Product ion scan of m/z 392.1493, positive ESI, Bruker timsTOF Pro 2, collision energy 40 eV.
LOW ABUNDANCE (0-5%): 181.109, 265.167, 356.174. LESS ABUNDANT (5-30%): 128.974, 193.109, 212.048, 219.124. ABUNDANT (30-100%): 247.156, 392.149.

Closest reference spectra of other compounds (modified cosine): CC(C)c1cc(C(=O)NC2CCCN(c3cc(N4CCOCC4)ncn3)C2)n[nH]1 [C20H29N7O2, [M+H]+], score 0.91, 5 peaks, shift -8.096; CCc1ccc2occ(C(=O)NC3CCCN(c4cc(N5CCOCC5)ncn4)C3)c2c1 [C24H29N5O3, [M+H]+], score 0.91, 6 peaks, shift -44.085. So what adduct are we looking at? [M+H]+. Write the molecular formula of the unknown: C18H22ClN5O3. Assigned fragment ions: 247.156 C13H19N4O+, 219.124 C11H15N4O+, 212.048 C10H11ClNO2+, 193.109 C9H13N4O+, 128.974 C5H2ClO2+. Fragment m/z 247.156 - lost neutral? C5H4ClNO2. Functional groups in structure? amide; piperidine; morpholine; furan; pyrimidine; aryl chloride. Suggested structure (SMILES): n1cnc(N2CCCC(NC(=O)c3ccoc3Cl)C2)cc1N1CCOCC1.
